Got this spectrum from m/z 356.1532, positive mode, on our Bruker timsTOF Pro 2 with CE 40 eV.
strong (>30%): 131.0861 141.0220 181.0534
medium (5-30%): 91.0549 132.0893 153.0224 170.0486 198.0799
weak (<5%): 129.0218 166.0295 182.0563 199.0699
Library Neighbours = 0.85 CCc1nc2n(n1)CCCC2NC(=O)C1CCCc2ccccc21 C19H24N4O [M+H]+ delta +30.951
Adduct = [M+H]+
Formula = C20H22ClN3O
Precursor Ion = C20H23ClN3O+
Smiles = O=C(Cc1ccc2c(c1)CCC2)NC1CCN(c2ncccc2Cl)C1
